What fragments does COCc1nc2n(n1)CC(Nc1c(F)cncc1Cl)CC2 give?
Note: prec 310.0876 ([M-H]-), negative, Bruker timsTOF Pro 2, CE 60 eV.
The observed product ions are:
82.0104/3
88.0073/2
89.0146/8 = C5HN2-
94.0412/3 = C4H4N3-
106.0419/3
109.0210/65 = C5H2FN2-
126.0679/11 = C5H8N3O-
144.9980/100 = C5H3ClFN2-
CCS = 171.4
